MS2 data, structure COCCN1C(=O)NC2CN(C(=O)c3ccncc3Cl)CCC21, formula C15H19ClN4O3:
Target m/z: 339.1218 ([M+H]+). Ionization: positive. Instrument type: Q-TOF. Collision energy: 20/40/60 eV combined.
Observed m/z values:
339.1228=603 [C15H20ClN4O3+]
307.0969=1000 [C14H16ClN4O2+]
221.0485=126 [C11H10ClN2O+]
139.9905=946 [C6H3ClNO+]
125.0716=108 [C6H9N2O+]
111.9954=337 [C5H3ClN+]
97.0402=44 [C4H5N2O+]
84.9848=81
